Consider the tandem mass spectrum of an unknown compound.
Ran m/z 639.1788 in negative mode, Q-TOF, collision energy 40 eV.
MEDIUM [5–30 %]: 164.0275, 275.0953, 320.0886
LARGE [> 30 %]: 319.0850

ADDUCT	[2M-H]-
NEUTRAL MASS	320.0928
FRAGMENTS	319.0850 C16H16ClN2O3-; 275.0953 C15H16ClN2O-; 164.0275 C9H7ClN-
FORMULA	C16H17ClN2O3
RDBE	9
SMILES	Cn1c(C(=O)N2CCCC(C(=O)O)C2)c(Cl)c2ccccc21
